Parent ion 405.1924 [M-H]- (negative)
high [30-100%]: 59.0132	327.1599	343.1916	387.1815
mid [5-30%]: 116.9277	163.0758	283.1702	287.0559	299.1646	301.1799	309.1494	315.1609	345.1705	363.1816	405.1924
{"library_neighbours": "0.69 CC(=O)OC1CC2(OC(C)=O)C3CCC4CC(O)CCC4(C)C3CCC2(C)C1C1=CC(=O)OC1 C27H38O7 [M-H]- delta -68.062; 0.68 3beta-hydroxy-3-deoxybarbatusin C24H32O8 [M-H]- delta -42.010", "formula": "C22H30O7", "fragments": "387.1815 C22H27O6-, 343.1916 C21H27O4-, 327.1599 C20H23O4-", "diagnostic_ions": "59.0132 = acetate or sugar cross-ring ion", "np_class": "Terpenoids; Diterpenoids", "smiles": "C=C1C(=O)C23C(O)C1CCC2C12COC3(O)C(O)C1C(C)(C)CCC2OC(C)=O", "name": "Lasiokaurin", "reported_from": "Isodon longitubus, Isodon rugosus, Isodon rubescens, Isodon serra, among others", "instrument": "Orbitrap ID-X", "collision_energy": "20% (normalized)"}
